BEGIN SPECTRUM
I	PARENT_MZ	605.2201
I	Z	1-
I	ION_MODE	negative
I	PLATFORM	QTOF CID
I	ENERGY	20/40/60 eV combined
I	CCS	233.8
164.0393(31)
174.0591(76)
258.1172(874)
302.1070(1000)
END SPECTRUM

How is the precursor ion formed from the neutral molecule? [2M-H]-. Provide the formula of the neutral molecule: C13H21NO5S. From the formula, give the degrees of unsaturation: 4. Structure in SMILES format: COCC1(S(=O)(=O)N2CCC3(C(=O)O)CCCC23)CC1.
